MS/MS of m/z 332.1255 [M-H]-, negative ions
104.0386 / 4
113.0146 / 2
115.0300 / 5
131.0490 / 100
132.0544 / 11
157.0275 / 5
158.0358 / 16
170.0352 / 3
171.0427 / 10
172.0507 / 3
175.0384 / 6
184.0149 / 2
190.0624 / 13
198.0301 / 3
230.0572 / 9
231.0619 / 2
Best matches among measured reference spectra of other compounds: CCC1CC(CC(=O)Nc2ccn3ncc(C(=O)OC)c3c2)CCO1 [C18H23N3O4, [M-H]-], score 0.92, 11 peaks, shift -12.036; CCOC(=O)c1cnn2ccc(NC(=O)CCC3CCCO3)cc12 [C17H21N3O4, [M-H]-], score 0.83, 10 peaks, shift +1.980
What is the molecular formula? C16H19N3O5
Top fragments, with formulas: 230.0572 C11H8N3O3-, 190.0624 C9H8N3O2-, 158.0358 C8H4N3O-
Proposed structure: COC(=O)c1cnn2ccc(NC(=O)COCC3CCCO3)cc12
Instrument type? Bruker timsTOF Pro 2
Collision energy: 60 eV
CCS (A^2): 182.4
